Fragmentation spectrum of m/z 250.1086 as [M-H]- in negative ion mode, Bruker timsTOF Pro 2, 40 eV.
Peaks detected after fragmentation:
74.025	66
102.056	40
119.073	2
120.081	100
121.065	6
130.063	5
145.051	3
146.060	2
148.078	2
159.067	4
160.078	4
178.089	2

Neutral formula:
C13H17NO4
Give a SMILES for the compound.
CCOCC(=O)Nc1cc(C(=O)O)c(C)cc1C
